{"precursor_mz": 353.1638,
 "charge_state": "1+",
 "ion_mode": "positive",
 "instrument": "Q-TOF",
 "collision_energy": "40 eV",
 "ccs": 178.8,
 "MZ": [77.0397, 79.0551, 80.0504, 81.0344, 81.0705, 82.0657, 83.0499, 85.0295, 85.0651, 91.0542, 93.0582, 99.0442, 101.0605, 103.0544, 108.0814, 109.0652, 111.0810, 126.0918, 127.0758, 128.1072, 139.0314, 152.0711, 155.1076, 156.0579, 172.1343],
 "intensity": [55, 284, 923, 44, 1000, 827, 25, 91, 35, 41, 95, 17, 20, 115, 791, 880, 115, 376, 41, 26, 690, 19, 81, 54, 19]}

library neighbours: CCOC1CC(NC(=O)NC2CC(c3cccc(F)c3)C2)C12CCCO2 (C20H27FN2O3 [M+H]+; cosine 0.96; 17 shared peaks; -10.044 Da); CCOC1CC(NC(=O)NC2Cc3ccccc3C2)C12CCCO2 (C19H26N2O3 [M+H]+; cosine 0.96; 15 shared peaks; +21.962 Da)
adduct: [M+H]+
formula: C18H25ClN2O3
precursor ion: C18H26ClN2O3+
fragments: 109.0652 C7H9O+, 108.0814 C7H10N+, 82.0657 C5H8N+, 81.0705 C6H9+, 80.0504 C5H6N+
smiles: CCOC1CC(NC(=O)NCCc2cccc(Cl)c2)C12CCCO2
name: 1-[2-(3-chlorophenyl)ethyl]-3-{3-ethoxy-5-oxaspiro[3.4]octan-1-yl}urea
